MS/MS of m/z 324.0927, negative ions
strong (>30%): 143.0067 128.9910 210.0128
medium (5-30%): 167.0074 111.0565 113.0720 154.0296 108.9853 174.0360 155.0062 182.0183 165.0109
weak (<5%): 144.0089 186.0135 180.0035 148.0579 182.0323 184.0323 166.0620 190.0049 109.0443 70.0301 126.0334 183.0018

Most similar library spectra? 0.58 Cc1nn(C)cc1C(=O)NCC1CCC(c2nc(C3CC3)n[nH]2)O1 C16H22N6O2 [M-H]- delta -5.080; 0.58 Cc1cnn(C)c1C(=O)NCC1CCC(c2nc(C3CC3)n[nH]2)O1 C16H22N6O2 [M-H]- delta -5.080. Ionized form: [M-H]-. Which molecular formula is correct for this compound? C15H17ClFN3O2. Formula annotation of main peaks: 210.0128 C10H6ClFNO-; 167.0074 C9H5ClF-; 154.0296 C10H4NO-; 143.0067 C7H5ClF-; 128.9910 C6H3ClF-; 113.0720 C5H9N2O-; 111.0565 C5H7N2O-; 108.9853 C6H2Cl-. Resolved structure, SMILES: C1(c2ccc(Cl)c(F)c2)CC1NC(=O)N1CCN(C)C(=O)C1. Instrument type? Bruker timsTOF Pro 2. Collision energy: 40 eV. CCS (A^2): 178.2.
